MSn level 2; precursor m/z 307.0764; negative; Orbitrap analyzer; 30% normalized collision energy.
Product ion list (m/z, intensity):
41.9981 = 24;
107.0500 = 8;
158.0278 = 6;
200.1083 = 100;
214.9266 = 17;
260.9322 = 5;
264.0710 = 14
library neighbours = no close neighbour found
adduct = [M-H]-
candidate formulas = C9H19F3N2O2S2 (-1.1 ppm), C14H16N2O4S (+1.9 ppm), C17H12F4O (+4.1 ppm); 35 CHNOPSFCl formulas within 5 ppm
formula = C14H16N2O4S
fragments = 264.0710 C13H14NO3S-, 200.1083 C13H14NO-, 41.9981 CNO-
smiles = CN1C(=O)NC2c3ccccc3OC13CCCS(=O)(=O)C23
